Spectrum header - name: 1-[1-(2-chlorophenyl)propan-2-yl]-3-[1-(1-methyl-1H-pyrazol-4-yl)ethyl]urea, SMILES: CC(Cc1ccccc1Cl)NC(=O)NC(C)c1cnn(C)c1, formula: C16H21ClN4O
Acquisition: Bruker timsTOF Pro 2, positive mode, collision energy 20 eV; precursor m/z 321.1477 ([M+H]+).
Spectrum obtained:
strong (>30%): 109.0766 [C6H9N2+] 321.1480 [C16H22ClN4O+]
medium (5-30%): 83.0609 [C4H7N2+] 152.0826 [C7H10N3O+] 213.0794 [C10H14ClN2O+] 239.0957 [C12H16ClN2O+]
weak (<5%): 153.0468 [C9H10Cl+]
